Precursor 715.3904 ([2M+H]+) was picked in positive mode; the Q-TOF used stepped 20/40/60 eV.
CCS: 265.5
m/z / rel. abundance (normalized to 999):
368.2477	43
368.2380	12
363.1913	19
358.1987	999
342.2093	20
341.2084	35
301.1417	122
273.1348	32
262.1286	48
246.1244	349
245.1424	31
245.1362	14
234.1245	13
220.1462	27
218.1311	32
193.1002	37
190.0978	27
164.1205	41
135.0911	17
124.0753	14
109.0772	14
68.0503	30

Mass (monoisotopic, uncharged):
357.1913
Assign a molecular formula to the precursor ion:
C34H47N14O4+
What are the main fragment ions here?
358.1987 C17H24N7O2+; 301.1417 C14H17N6O2+; 273.1348 C14H17N4O2+; 262.1286 C12H16N5O2+; 246.1244 C13H16N3O2+
What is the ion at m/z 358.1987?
C17H24N7O2+
Top-ranked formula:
C17H23N7O2
Degrees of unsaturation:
10
What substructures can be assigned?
amide; lactam; pyrazole
Structure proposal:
Cc1c(C2C(C(=O)NCc3cnnn3C)CC(=O)N2C2CC2)cnn1C
